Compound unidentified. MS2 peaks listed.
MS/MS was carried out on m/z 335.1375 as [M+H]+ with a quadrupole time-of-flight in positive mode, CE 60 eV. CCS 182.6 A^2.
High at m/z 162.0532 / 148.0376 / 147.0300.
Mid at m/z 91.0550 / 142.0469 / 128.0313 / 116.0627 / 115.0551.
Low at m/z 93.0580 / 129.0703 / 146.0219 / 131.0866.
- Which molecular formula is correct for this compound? C18H17F3N2O
- Detected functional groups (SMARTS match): amide; benzene ring; pyridine; trifluoromethyl
- Deduced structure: c1nccc(C(=O)N(C)C2CC(c3ccccc3)C2)c1C(F)(F)F
